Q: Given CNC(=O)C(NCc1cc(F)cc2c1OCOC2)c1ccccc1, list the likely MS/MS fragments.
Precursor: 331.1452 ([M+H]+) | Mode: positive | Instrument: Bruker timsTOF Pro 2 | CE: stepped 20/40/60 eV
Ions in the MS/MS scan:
109.0458	15	C7H6F+
109.0621	9
120.0828	20
137.0404	100	C8H6FO+
137.1068	21	C8H13N2+
167.0507	21	C9H8FO2+
301.1344	28	C17H18FN2O2+
